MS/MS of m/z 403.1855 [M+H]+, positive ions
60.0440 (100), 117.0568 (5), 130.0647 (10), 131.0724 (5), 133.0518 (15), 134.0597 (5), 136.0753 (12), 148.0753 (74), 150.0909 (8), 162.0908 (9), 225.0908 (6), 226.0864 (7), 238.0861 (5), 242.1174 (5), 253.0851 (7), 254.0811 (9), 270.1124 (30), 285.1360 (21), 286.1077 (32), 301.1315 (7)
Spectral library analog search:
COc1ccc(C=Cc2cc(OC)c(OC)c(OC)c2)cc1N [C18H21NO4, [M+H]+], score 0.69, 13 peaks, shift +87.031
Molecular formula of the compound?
C21H26N2O6
Output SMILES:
COc1ccc(C=Cc2cc(OC)c(OC)c(OC)c2)cc1NC(=O)C(N)CO
Known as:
Ombrabulin
MS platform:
Orbitrap ID-X
Energy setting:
NCE 60%
